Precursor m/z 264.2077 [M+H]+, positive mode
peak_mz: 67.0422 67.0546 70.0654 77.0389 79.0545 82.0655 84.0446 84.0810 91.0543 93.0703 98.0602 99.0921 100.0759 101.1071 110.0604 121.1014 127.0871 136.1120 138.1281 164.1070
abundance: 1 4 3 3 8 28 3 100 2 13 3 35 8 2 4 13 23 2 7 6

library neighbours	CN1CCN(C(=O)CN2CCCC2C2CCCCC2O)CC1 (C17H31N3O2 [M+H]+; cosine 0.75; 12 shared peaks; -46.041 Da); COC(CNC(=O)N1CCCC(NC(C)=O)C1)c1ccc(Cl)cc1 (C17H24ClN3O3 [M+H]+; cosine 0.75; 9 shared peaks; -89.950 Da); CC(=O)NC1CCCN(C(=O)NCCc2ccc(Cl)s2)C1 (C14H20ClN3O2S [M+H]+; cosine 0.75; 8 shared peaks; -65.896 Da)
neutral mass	263.1998
formula	C15H25N3O
diagnostic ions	84.0810 = tetrahydropyridinium (piperidine type)
groups	primary amine, urea, piperidine
smiles	NC1CCCN(C(=O)NCC2CC3C=CC2CC3)C1
instrument	Bruker timsTOF Pro 2
collision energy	40 eV
ccs	169.9
